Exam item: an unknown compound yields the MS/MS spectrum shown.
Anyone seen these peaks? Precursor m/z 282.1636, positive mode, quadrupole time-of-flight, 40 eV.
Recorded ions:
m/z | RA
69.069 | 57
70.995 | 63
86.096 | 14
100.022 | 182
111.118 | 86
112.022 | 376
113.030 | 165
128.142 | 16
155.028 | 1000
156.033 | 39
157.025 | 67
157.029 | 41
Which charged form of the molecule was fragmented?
[M+H-H2O]+
Formula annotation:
C14H25N3O2S
Q: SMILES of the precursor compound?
Cc1ncc(CNC(=O)NCC(C)(C)C(O)C(C)C)s1
Name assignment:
3-(3-hydroxy-2,2,4-trimethylpentyl)-1-[(2-methyl-1,3-thiazol-5-yl)methyl]urea
